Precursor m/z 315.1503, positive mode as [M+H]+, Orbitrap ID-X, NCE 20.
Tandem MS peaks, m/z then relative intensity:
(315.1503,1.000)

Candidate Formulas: C18H19FN2O2 (-0.1 ppm), C20H23ClO (-2.3 ppm), C13H19F5N2O (+4.0 ppm); 20 CHNOPSFCl formulas within 5 ppm
Formula: C18H19FN2O2
Rdbe: 10
